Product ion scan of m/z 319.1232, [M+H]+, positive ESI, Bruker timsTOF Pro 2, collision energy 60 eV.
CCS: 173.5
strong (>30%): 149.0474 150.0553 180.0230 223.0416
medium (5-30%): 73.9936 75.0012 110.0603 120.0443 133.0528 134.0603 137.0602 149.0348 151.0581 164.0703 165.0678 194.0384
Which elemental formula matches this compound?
C15H18N4O2S
Enter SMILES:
COc1ccc(-c2nnc(SC(C)CCC#N)[nH]2)c(OC)c1
Structure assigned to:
4-{[5-(2,4-dimethoxyphenyl)-4H-1,2,4-triazol-3-yl]sulfanyl}pentanenitrile
